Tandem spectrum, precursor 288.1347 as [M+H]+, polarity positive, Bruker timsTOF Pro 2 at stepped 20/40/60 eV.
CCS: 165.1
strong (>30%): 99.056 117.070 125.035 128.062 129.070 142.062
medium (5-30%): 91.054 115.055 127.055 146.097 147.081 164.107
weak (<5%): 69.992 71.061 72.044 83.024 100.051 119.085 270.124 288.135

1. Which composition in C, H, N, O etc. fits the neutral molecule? C15H17N3O3
2. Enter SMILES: Cc1cc(NC(=O)NC2(CO)Cc3ccccc3C2)no1
